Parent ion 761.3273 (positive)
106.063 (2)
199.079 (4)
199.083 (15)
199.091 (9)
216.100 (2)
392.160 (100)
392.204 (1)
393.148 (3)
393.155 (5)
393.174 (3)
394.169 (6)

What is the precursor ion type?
[2M+Na]+
Which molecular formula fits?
C20H23N3O4
Tentative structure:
CCOC(=O)c1c(C)[nH]c(C(=O)Nc2ccc(N3CCCC3=O)cc2)c1C
Instrument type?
Bruker timsTOF Pro 2
Energy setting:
20/40/60 eV combined
Collision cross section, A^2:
276.8
